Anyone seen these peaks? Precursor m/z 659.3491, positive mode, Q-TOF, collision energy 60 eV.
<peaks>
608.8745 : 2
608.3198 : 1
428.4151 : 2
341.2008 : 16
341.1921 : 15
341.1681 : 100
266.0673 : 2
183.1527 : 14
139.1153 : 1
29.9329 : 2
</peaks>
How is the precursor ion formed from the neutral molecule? [2M+Na]+
So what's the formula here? C15H22N6O2
Proposed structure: CCn1cc(C(=O)NCC2CCC(c3nc(C)n[nH]3)O2)c(C)n1
Which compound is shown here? 1-ethyl-3-methyl-N-{[(2R,5S)-5-(3-methyl-1H-1,2,4-triazol-5-yl)oxolan-2-yl]methyl}-1H-pyrazole-4-carboxamide
